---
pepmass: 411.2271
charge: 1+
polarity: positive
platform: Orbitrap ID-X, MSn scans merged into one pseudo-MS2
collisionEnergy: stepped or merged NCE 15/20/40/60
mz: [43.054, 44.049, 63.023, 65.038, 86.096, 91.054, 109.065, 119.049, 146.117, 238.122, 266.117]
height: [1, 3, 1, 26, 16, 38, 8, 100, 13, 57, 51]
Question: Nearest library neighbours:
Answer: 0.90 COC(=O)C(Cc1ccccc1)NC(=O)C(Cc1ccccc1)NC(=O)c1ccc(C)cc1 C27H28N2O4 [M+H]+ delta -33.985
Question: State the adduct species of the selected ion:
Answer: [M+H]+
Question: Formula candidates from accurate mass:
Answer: C24H30N2O4 (-1.8 ppm), C14H32Cl2N10 (+2.4 ppm), C24H36ClFS (-2.9 ppm), C17H35FN4O2S2 (+3.1 ppm), C18H36Cl2N4O2 (-4.2 ppm); 37 CHNOPSFCl formulas within 5 ppm
Question: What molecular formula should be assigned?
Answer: C24H30N2O4
Question: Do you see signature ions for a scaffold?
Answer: 91.054 = benzyl/tropylium; 86.096 = leucine/isoleucine immonium
Question: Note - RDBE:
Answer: 11
Question: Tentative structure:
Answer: COC(=O)C(CC(C)C)NC(=O)C(Cc1ccccc1)NC(=O)c1ccc(C)cc1
